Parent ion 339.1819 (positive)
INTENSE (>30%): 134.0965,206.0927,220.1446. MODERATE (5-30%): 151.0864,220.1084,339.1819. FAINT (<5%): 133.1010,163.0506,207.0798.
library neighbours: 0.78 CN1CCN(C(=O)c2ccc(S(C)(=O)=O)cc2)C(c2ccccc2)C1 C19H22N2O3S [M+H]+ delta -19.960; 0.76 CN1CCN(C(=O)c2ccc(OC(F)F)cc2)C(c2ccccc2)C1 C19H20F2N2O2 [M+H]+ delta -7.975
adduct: [M+H]+
formula: C19H22N4O2
fragments: 220.1084 C11H14N3O2+; 206.0927 C10H12N3O2+; 134.0965 C9H12N+; 133.1010 C10H13+
smiles: CNC(=O)c1ccc(C(=O)N2CCN(C)CC2c2ccccc2)cn1
instrument: Orbitrap ID-X
collision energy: NCE 20%
